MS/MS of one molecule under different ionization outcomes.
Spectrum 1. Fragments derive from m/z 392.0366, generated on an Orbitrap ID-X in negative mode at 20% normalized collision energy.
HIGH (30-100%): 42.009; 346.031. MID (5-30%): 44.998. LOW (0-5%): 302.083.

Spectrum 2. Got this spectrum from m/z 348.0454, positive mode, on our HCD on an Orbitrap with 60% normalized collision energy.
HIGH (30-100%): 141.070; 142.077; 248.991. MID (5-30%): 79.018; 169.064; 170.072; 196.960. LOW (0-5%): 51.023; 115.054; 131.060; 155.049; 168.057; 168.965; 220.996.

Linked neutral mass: 347.0384 from 392.0366 as [M+HCOO]-, 347.0381 from 348.0454 as [M+H]+
1. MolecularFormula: C14H14BrN5O
2. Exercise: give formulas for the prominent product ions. from the [M+H]+ precursor, 248.991 C12H10BrO+; 169.064 C12H9O+; 142.077 C11H10+; 141.070 C11H9+; 79.018 C5H3O+
3. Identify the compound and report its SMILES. Cc1cc(-c2ccc(CNc3nnnn3C)o2)ccc1Br
4. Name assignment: N-{[5-(4-bromo-3-methylphenyl)furan-2-yl]methyl}-1-methyl-1H-tetrazol-5-amine
